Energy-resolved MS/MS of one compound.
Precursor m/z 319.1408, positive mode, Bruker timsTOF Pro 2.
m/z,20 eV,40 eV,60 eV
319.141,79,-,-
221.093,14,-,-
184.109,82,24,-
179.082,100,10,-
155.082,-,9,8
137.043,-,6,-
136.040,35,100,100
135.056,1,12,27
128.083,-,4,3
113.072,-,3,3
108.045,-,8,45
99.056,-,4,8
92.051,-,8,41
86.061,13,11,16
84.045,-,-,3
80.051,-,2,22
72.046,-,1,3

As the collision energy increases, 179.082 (C9H11N2O2+) gives way to 136.040 (C7H6NO2+) as the dominant ion.
1. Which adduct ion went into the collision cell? [M+H]+
2. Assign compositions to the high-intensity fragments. 221.093 C11H13N2O3+, 184.109 C8H14N3O2+, 179.082 C9H11N2O2+, 136.040 C7H6NO2+, 135.056 C7H7N2O+, 108.045 C6H6NO+, 92.051 C6H6N+, 86.061 C4H8NO+
3. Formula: C15H18N4O4
4. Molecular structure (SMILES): N1(C(=O)c2cncc(C)c2O)CCOC(c2nnc(CC)o2)C1
